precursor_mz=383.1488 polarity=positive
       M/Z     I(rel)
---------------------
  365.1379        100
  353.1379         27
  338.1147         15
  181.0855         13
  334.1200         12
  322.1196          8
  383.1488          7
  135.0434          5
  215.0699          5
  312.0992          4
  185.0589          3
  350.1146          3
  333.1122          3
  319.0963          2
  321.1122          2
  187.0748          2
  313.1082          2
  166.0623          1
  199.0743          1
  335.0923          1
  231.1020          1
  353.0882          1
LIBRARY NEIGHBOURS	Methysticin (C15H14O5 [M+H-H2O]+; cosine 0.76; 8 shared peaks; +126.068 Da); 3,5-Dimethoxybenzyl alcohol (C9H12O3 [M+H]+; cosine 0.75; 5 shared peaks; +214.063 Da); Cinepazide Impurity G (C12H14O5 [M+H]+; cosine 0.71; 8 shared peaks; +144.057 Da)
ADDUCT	[M+H-2H2O]+
FORMULA	C22H26O8
NEUTRAL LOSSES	H2O (water) to 365.1379; CH2O (formaldehyde) to 353.1379
CLASS	Lignans, neolignans and related compounds > Aryltetralin lignans
SMILES	COc1cc(C2c3cc4c(cc3C(O)C(CO)C2CO)OCO4)cc(OC)c1OC
NAME	Picropodophyllol
INSTRUMENT	Orbitrap ID-X
COLLISION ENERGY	NCE 20%
